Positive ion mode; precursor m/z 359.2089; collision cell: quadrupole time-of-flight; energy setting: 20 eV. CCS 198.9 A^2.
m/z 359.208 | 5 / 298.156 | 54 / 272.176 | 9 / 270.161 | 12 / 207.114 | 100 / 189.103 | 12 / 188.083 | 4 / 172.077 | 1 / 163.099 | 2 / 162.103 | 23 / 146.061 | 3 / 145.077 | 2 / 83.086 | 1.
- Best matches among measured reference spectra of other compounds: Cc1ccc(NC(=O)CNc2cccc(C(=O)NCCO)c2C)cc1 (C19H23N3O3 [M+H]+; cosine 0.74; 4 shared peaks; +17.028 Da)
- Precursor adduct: [M+H]+
- Formulas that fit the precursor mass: C18H31ClN2O3 (-1.9 ppm), C19H26N4O3 (+3.2 ppm), C17H23FN8 (-3.8 ppm), C16H32F2O4S (+7.5 ppm); 44 CHNOPSFCl formulas within 10 ppm
- Which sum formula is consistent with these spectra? C19H26N4O3
- Annotated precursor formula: C19H27N4O3+
- Molecular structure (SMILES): Cc1c(NCc2noc(C3CCCCC3)n2)cccc1C(=O)NCCO
- What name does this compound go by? 3-{[(5-cyclohexyl-1,2,4-oxadiazol-3-yl)methyl]amino}-N-(2-hydroxyethyl)-2-methylbenzamide
